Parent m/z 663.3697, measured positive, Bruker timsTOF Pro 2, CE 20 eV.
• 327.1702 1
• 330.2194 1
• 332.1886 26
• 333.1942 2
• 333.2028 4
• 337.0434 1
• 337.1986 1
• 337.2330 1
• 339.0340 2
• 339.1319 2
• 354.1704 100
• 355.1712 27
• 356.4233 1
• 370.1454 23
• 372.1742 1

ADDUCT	[2M+H]+
FORMULA	C17H22FN5O
